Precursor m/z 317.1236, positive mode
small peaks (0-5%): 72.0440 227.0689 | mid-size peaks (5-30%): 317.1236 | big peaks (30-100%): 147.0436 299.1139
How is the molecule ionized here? [M+H]+. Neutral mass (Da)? 316.1172. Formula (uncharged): C15H16N4O4. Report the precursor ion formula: C15H17N4O4+. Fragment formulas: 299.1139 C15H15N4O3+, 147.0436 C9H7O2+. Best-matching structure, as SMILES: COc1nc(CNC(=O)c2ccc(C(C)=O)cc2)nc(OC)n1. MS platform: Orbitrap ID-X. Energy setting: NCE 30%.
